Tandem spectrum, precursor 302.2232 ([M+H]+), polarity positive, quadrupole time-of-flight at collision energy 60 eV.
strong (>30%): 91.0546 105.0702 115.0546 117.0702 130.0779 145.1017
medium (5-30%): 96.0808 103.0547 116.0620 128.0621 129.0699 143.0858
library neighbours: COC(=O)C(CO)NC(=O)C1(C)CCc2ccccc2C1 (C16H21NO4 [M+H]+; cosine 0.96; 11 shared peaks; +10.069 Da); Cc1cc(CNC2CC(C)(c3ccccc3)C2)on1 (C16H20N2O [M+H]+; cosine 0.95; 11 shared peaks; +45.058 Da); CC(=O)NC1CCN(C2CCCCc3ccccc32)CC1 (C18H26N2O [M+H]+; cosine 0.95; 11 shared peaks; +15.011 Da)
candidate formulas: C18H27N3O (+1.7 ppm), C15H28FN3O2 (-2.1 ppm), C8H25F2N9O (+3.0 ppm); 8 CHNOPSFCl formulas within 10 ppm
formula: C18H27N3O
smiles: NC(=O)CN1CCC(NC2CCCCc3ccccc32)CC1
